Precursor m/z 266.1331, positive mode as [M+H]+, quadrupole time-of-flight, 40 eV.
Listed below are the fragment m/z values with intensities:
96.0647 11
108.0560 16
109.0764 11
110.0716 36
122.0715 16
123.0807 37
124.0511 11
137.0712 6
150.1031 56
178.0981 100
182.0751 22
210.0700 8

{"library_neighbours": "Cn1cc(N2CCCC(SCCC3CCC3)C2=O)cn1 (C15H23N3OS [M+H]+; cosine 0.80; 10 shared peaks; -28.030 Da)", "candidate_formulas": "C10H20FN3O2S (-0.8 ppm), C12H24ClNOS (-3.4 ppm), C13H19N3OS (+3.5 ppm), C12H21ClFNO2 (+5.0 ppm), C10H23N3OS2 (-9.2 ppm); 15 CHNOPSFCl formulas within 10 ppm", "formula": "C13H19N3OS", "rdbe": "6", "smiles": "CC=CCSC1CCCN(c2cnn(C)c2)C1=O"}
